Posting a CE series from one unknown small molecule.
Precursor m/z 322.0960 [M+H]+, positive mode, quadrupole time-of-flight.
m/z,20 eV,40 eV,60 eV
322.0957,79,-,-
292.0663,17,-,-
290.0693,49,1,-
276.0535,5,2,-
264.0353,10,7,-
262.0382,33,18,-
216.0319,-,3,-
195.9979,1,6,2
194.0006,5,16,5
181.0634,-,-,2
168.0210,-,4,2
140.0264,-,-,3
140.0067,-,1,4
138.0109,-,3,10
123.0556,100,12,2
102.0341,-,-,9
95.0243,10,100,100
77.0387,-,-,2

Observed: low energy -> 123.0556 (C6H7N2O+) base peak; high energy -> 95.0243 (C4H3N2O+) base peak.
Q: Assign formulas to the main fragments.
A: 290.0693 C14H13ClN3O2+; 262.0382 C12H9ClN3O2+; 194.0006 C9H5ClNO2+; 138.0109 C7H5ClN+; 123.0556 C6H7N2O+; 95.0243 C4H3N2O+
Q: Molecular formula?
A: C15H16ClN3O3
Q: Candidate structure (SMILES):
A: CCn1nccc1C(=O)Nc1c(C)cc(Cl)cc1C(=O)OC
Q: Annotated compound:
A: methyl 5-chloro-2-(1-ethyl-1H-pyrazole-5-amido)-3-methylbenzoate
